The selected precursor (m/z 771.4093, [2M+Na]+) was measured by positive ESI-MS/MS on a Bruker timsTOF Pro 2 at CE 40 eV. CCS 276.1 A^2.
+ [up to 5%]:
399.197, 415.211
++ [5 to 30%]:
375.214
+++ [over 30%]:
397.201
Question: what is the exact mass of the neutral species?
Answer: 374.2107
Question: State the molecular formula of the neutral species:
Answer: C23H26N4O
